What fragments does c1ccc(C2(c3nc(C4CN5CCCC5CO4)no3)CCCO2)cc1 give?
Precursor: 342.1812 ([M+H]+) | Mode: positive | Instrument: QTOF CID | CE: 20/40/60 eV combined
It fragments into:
S (30-100%) at m/z 96.0813 [C6H10N+],105.0340 [C7H5O+],126.0919 [C7H12NO+],147.0810 [C10H11O+],342.1819 [C19H24N3O3+].
M (5-30%) at m/z 77.0391 [C6H5+],98.0969 [C6H12N+],168.1136 [C8H14N3O+].
